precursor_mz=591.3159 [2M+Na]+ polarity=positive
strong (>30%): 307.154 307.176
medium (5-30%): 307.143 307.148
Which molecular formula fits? C16H20N4O. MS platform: Bruker timsTOF Pro 2. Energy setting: 20 eV. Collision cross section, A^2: 259.6.
